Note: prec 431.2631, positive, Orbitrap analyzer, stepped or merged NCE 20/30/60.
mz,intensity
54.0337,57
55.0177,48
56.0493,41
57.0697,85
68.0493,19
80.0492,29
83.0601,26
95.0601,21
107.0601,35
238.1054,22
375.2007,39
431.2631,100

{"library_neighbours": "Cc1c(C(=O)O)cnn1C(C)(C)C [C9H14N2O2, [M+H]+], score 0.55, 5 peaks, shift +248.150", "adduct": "[M+H]+", "formula": "C19H30N10O2", "diagnostic_ions": "57.0697 = butyl cation", "smiles": "CC(C)(C)n1cc(CN(Cc2cn(CC(=O)O)nn2)Cc2cn(C(C)(C)C)nn2)nn1", "name": "BTTAA"}
